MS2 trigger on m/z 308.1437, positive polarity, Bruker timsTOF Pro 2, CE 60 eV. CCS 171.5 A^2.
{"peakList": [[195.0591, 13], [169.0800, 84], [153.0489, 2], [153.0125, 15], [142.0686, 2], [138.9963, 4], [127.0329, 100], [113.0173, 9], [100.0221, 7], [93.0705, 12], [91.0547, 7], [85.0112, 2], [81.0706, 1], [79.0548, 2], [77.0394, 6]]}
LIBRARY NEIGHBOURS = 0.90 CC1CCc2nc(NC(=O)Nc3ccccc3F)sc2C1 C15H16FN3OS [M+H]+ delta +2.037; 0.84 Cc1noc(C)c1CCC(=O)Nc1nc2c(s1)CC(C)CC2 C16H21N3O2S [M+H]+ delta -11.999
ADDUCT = [M+H]+
CANDIDATE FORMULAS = C12H19F6NO (-2.1 ppm), C15H21N3O2S (+3.2 ppm), C10H19F2N7S (-8.6 ppm); 32 CHNOPSFCl formulas within 10 ppm
FORMULA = C15H21N3O2S
GROUPS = urea, thiazole
SMILES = CC1CCc2nc(NC(=O)NC3CC4CCC3O4)sc2C1
